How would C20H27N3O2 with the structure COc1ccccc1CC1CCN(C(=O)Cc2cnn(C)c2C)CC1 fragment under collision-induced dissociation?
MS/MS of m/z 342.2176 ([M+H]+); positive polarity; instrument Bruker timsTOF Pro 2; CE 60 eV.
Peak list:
82.0660(7) (C5H8N+)
91.0548(13) (C7H7+)
107.0500(3) (C7H7O+)
109.0765(100) (C6H9N2+)
121.0655(6) (C8H9O+)
137.0716(8) (C7H9N2O+)
CCS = 192.9
